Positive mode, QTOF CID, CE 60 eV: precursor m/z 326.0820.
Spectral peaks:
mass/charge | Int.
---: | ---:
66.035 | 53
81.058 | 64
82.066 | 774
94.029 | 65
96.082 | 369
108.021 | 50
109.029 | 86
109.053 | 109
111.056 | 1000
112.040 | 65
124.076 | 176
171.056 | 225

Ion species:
[M+H]+
From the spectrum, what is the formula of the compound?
C13H15N3O5S
What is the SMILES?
C(=O)(Nc1ccncc1O)c1cc(S(=O)(=O)N(C)C)oc1C
Give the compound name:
5-(dimethylsulfamoyl)-N-(3-hydroxypyridin-4-yl)-2-methylfuran-3-carboxamide
